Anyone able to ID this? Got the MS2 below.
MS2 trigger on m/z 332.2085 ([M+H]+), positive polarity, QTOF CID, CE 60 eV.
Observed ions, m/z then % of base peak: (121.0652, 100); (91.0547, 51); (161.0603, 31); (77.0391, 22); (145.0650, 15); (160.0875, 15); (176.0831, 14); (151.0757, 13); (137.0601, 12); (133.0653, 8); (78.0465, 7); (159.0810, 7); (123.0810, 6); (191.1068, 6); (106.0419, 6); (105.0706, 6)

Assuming [M+H]+, subtracting the adduct gives 332.2085 - 1.0073 = 331.2012 Da for the neutral.
Mass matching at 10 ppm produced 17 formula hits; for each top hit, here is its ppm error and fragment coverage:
C17H25N5O2 +1.2 ppm, 100%
C14H26FN5O3 -2.2 ppm, 74%
C12H26ClN9 +3.8 ppm, 76%
C17H25N5O2 was retained as the molecular formula: +1.2 ppm, RDBE 8, best fragment agreement.
My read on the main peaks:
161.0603 C10H9O2+, loss of C7H17N5
145.0650 C10H9O+, loss of C7H17N5O
121.0652 C8H9O+, loss of C9H17N5O
91.0547 C7H7+, loss of C10H19N5O2; benzyl/tropylium
77.0391 C6H5+, loss of C11H21N5O2; phenyl
Substructures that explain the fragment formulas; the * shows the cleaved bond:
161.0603 *CC(*)c1cc(OC)ccc1OC
Our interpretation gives 5-{[2-(2,5-dimethoxyphenyl)pyrrolidin-1-yl]methyl}-1-propyl-1H-1,2,3,4-tetrazole (C17H25N5O2): CCCn1nnnc1CN1CCCC1c1cc(OC)ccc1OC
